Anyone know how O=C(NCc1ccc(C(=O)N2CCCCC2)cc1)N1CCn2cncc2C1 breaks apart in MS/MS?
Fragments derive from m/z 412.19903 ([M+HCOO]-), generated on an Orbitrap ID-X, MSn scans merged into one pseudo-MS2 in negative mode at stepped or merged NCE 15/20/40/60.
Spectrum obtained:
big peaks (30-100%): [44.99778, 286.15591, 366.19330]
mid-size peaks (5-30%): [67.02992, 122.07227, 243.11368]
small peaks (0-5%): [41.99837, 80.03797, 120.05654, 121.02948, 188.10796]
